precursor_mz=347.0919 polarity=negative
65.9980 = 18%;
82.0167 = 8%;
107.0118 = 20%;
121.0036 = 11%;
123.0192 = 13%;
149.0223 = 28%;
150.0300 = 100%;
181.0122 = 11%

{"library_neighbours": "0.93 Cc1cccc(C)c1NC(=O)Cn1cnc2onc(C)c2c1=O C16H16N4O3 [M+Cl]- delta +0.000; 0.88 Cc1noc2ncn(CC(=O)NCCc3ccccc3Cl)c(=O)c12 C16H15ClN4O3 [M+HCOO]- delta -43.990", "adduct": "[M+Cl]-", "formula": "C16H16N4O3", "precursor_ion": "C16H16ClN4O3-", "name": "N-(4-ETHYLPHENYL)-2-{3-METHYL-4-OXO-4H,5H-[1,2]OXAZOLO[5,4-D]PYRIMIDIN-5-YL}ACETAMIDE", "smiles": "CCc1ccc(NC(=O)Cn2cnc3onc(C)c3c2=O)cc1", "instrument": "Orbitrap ID-X", "collision_energy": "60% (normalized)"}
